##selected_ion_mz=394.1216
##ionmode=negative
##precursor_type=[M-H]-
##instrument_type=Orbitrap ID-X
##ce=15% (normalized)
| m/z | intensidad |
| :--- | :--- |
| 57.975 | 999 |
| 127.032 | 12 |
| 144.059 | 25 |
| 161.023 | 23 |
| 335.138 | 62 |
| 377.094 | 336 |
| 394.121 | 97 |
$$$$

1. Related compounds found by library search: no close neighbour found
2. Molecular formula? C21H21N3O3S
3. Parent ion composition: C21H20N3O3S-
4. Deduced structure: c1cccc(C(CC(CC)=NNC(N)=S)c2c(O)c3ccccc3oc2=O)c1
